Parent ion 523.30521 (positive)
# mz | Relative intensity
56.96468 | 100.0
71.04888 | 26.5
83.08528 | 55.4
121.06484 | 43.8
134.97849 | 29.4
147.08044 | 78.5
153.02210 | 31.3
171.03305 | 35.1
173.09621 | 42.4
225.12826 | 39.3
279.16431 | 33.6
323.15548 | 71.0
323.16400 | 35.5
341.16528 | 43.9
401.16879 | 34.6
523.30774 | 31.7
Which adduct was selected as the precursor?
[M+H-H2O]+
Exact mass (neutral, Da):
540.3087
Which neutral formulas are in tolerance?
C32H44O7 (-0.4 ppm), C28H49ClN4S2 (-0.4 ppm), C31H39F3N4O (+1.7 ppm), C28H46ClFN4OS (+3.7 ppm), C22H45FN6O6S (-3.8 ppm); 106 CHNOPSFCl formulas within 5 ppm
Best-fit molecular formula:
C32H44O7
Identify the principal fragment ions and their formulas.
225.12826 C16H17O+, 173.09621 C12H13O+, 147.08044 C10H11O+, 121.06484 C8H9O+, 83.08528 C6H11+
RDBE:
11
Can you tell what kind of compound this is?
Pregnane steroids
Structure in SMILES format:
CC(C)C(=O)OCC(=O)C12OC(C3CCCCC3)OC1CC1C3CCC4=CC(=O)C=CC4(C)C3C(O)CC12C
Which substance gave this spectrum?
Ciclesonide
Instrument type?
Orbitrap ID-X
CE:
NCE 20/30/60 merged
